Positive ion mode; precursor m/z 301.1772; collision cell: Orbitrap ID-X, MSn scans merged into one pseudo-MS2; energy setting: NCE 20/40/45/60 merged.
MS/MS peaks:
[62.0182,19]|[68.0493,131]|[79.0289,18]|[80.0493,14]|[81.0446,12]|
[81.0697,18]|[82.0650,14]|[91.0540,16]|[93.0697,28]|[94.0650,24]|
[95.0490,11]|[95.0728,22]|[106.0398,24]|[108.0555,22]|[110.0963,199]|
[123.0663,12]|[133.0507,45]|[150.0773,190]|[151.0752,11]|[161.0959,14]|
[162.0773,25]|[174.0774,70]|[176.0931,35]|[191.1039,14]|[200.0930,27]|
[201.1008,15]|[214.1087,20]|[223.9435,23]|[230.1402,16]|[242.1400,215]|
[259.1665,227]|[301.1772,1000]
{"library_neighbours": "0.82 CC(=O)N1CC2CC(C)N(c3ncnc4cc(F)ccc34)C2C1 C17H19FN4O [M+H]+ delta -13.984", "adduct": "[M+H]+", "neutral_mass": "300.1699", "formula": "C15H20N6O", "smiles": "CC(=O)N1CC2CC(C)N(c3ncnc4ncn(C)c34)C2C1"}
